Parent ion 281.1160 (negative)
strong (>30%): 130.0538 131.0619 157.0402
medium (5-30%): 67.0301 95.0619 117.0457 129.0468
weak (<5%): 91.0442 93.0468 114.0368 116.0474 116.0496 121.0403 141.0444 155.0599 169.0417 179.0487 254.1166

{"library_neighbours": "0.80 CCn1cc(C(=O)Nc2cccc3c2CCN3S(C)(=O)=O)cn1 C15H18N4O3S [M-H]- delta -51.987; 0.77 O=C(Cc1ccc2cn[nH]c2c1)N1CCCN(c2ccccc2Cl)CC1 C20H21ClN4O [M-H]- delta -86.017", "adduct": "[M-H]-", "candidate_formulas": "C14H14N6O (+1.3 ppm), C19H16F2 (+4.5 ppm), C8H19ClN6O3 (+9.1 ppm); 26 CHNOPSFCl formulas within 10 ppm", "formula": "C14H14N6O", "fragments": "129.0468 C8H5N2-, 95.0619 C5H7N2-, 67.0301 C3H3N2-", "rdbe": "11", "name": "1-ethyl-N-[4-(1H-1,2,3-triazol-1-yl)phenyl]-1H-pyrazole-4-carboxamide", "smiles": "n1(CC)cc(C(=O)Nc2ccc(-n3ccnn3)cc2)cn1", "instrument": "Bruker timsTOF Pro 2", "collision_energy": "40 eV", "ccs": "172.8"}
